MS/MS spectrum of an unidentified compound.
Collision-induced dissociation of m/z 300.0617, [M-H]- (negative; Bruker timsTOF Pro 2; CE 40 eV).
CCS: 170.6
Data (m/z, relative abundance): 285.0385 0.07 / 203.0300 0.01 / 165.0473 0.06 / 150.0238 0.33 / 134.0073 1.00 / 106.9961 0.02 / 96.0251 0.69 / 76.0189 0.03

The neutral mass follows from [M-H]- as 300.0617 + 1.0073 = 301.0690 Da.
Formula: C15H12FN3OS, +1.5 ppm, RDBE 11 (one of 48 candidates at 10 ppm).
Formulas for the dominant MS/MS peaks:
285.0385 C14H8FN3OS-, loss of a methyl radical (CH3)
165.0473 C8H6FN2O-, loss of C7H5NS
150.0238 C7H3FN2O-, loss of C8H8NS
134.0073 C7H4NS-, loss of C8H7FN2O
96.0251 C5H3FN-, loss of C10H8N2OS
Everything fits N-[(1S)-1-(5-fluoropyridin-3-yl)ethyl]-1,3-benzothiazole-6-carboxamide, C15H12FN3OS, SMILES c12cc(C(=O)NC(C)c3cncc(F)c3)ccc1ncs2.
